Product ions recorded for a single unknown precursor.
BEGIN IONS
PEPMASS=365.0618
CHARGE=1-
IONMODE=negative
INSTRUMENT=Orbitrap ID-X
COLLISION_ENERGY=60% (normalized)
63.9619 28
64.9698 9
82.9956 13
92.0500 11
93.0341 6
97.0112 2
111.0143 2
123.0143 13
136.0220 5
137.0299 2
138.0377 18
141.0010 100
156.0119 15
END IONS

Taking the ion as [M-H]-, the neutral mass is 365.0618 + 1.0073 = 366.0691 Da.
77 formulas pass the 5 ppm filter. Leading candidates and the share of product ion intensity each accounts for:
C16H15FN2O5S +1.4 ppm, 100%
C13H16F2N2O6S -1.7 ppm, 100%
C13H20Cl2N4O2S +1.8 ppm, 100%
C10H19N6O3PS2 -1.9 ppm, 100%
C16H18N2O4S2 -4.7 ppm, 100%
Tie-break: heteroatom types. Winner C16H18N2O4S2 (-4.7 ppm, RDBE 9); runner-up C16H15FN2O5S needs more element kinds.
The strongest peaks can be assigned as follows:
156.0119 C6H6NO2S-, loss of C10H11NO2S
141.0010 C6H5O2S-, loss of C10H12N2O2S
138.0377 C7H8NS-, loss of C9H9NO4S
82.9956 C4H3S-, loss of C12H14N2O4S
63.9619 O2S-, loss of C16H17N2O2S
Proposed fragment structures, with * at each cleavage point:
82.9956 *c1ccsc1*
The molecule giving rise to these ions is O=C(O)c1sccc1CN1CCN(S(=O)(=O)c2ccccc2)CC1 (C16H18N2O4S2).
